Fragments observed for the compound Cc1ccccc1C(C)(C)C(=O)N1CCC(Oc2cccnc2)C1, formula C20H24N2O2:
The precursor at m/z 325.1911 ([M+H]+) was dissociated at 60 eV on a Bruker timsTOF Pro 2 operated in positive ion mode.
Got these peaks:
70.0652 2 C4H8N+
77.0388 6 C6H5+
78.0341 3 C5H4N+
79.0546 7 C6H7+
91.0546 4 C7H7+
93.0704 5 C7H9+
96.0448 88 C5H6NO+
103.0547 7
105.0702 100
110.0972 14 C7H12N+
133.1018 9 C10H13+
CCS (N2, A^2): 177.9
